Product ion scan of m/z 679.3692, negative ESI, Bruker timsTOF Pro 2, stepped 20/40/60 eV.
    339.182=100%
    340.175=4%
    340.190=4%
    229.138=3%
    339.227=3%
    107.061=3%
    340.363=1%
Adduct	[2M-H]-
Formula	C19H24N4O2
Groups	amide; tertiary amine; benzene ring; morpholine; pyrazole
Smiles	O=C(Nc1ccc(CCN2CCOCC2)cc1)c1cc(C2CC2)[nH]n1
